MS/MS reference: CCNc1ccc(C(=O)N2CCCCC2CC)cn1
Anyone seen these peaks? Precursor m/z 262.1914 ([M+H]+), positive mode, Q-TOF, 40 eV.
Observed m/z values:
tall (> 30 %) at m/z 151.087; 262.192; 123.056; 112.113; 122.085.
medium (5–30 %) at m/z 121.040; 82.066; 106.029; 234.161; 78.035; 121.077; 149.072; 138.067; 94.053; 95.061.
short (≤ 5 %) at m/z 166.098.
